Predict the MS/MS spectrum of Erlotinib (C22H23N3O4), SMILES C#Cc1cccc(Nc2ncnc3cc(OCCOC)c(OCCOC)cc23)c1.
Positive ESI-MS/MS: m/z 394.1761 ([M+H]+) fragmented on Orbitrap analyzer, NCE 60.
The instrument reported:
-----
304.108; 5 "C18H14N3O2+"
278.092; 100 "C16H12N3O2+"
276.077; 21 "C16H10N3O2+"
260.082; 4 "C16H10N3O+"
250.097; 10 "C15H12N3O+"
248.082; 4 "C15H10N3O+"
237.066; 3
231.079; 3
207.079; 3
206.060; 5
205.076; 4
161.034; 6
143.060; 3
136.039; 3
118.065; 5 "C8H8N+"
59.049; 10 "C3H7O+"
-----
